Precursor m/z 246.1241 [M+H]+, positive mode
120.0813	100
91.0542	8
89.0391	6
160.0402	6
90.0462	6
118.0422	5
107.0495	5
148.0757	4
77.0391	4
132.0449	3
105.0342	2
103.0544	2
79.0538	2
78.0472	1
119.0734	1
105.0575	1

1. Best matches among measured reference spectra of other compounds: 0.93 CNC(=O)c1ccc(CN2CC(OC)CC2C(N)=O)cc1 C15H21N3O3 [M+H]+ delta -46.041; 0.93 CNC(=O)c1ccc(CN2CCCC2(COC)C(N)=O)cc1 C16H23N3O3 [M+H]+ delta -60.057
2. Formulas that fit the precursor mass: C13H15N3O2 (+1.6 ppm), C10H16FN3O3 (-3.0 ppm), C10H19ClF3N (+4.1 ppm), C12H20ClNO2 (-5.8 ppm); 10 CHNOPSFCl formulas within 10 ppm
3. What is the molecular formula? C13H15N3O2
4. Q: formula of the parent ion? C13H16N3O2+
5. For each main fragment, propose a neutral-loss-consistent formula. 160.0402 C9H6NO2+, 120.0813 C8H10N+, 91.0542 C7H7+, 90.0462 C7H6+, 89.0391 C7H5+
6. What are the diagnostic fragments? 91.0542 = benzyl/tropylium, 77.0391 = phenyl
7. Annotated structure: C#CCNC(=O)NCc1ccc(C(=O)NC)cc1
8. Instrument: Bruker timsTOF Pro 2
9. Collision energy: 40 eV
10. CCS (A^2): 163.2
